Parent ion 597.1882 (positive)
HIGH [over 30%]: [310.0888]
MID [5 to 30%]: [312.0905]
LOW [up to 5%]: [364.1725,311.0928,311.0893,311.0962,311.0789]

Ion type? [2M+Na]+. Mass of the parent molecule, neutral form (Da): 287.0991. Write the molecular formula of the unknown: C13H18FNO3S. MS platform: Bruker timsTOF Pro 2. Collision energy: 40 eV. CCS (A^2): 236.4.
